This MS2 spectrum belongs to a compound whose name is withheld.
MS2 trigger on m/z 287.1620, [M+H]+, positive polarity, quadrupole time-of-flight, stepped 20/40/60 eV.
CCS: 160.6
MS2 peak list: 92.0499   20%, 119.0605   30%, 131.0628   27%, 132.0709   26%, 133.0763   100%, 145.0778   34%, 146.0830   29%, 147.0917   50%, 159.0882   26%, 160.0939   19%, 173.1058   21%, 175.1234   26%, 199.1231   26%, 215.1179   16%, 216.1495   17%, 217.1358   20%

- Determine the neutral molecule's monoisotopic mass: 286.1542
- Deduce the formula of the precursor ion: C14H19N6O+
- Assign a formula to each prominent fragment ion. 199.1231 C13H15N2+; 175.1234 C11H15N2+; 173.1058 C11H13N2+; 147.0917 C9H11N2+; 146.0830 C9H10N2+; 145.0778 C9H9N2+; 133.0763 C8H9N2+; 119.0605 C7H7N2+
- Assign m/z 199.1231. C13H15N2+
- Which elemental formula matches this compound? C14H18N6O
- Degrees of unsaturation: 9
- Predicted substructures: amide, aniline nitrogen, benzene ring
- Enter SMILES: n1cn(CC(=O)N2c3ccccc3N(C)CCC2C)nn1
